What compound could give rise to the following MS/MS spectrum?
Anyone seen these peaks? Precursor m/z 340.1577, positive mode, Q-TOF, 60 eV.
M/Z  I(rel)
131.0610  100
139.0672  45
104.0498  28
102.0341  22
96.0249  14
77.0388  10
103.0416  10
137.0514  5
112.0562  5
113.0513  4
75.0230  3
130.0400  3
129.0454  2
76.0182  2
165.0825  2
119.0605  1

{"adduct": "[M+H]+", "precursor_ion": "C18H19FN5O+", "fragments": "139.0672 C7H8FN2+; 137.0514 C7H6FN2+; 113.0513 C5H6FN2+; 104.0498 C7H6N+; 102.0341 C7H4N+; 96.0249 C5H3FN+; 77.0388 C6H5+; 75.0230 C6H3+", "formula": "C18H18FN5O", "rdbe": "12", "smiles": "N#Cc1ccc(NCC(=O)N2CCN(c3ccc(F)cn3)CC2)cc1"}
